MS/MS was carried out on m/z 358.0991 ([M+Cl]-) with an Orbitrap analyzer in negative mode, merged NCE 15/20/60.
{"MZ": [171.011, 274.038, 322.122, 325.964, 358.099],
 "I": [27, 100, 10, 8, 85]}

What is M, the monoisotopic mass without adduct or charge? 323.1304. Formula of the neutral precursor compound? C15H21N3O3S. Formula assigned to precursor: C15H21ClN3O3S-. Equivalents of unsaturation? 7. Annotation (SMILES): NC(=O)C1(O)CCN(C(=O)c2scnc2C2CCCC2)CC1.
